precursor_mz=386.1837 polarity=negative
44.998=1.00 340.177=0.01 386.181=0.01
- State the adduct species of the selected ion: [M+HCOO]-
- Candidate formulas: C9H25FN9O2P (+0.6 ppm), C18H23N5O2 (+0.9 ppm), C13H24ClN9 (+3.5 ppm); 16 CHNOPSFCl formulas within 5 ppm
- Chemical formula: C18H23N5O2
- What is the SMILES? CCOc1nccnc1N1CCC(NC(=O)NCc2ccccc2)C1
- Name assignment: 1-BENZYL-3-[1-(3-ETHOXYPYRAZIN-2-YL)PYRROLIDIN-3-YL]UREA
- MS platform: Orbitrap ID-X
- Energy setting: 15% (normalized)
